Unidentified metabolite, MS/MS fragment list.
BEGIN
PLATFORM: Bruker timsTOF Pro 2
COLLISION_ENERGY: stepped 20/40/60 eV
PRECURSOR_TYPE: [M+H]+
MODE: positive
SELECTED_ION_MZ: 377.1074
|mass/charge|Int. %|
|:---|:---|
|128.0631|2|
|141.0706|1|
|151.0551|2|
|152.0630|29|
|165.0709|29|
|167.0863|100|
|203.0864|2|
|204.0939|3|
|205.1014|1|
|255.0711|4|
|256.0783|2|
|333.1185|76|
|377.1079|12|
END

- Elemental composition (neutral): C20H16N4O2S
- Propose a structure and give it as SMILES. Cc1nc(-c2nnc[nH]2)sc1C(=O)OC(c1ccccc1)c1ccccc1
- Identity: diphenylmethyl 4-methyl-2-(4H-1,2,4-triazol-3-yl)-1,3-thiazole-5-carboxylate
